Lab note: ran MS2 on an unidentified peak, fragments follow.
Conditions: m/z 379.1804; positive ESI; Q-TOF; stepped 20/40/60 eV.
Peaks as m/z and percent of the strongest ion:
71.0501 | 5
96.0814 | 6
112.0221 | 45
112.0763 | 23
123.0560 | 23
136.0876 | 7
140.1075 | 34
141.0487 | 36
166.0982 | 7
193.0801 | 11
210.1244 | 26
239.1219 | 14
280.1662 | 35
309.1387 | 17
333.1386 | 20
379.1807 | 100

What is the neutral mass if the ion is [M+H]+? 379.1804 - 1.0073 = 378.1731 Da.
Accurate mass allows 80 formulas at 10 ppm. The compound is C18H26N4O3S (+1.5 ppm, 8 rings plus double bonds).
Peak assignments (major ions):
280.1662 C14H22N3O3+, loss of C4H5NS
210.1244 C10H16N3O2+, loss of C8H11NOS
141.0487 C6H9N2S+, loss of C12H18N2O3
140.1075 C8H14NO+, loss of C10H13N3O2S
112.0221 C5H6NS+, loss of C13H21N3O3
Candidate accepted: C1COC(c2noc(C3(OCC)CCN(Cc4nc(C)cs4)CC3)n2)C1, C18H26N4O3S.
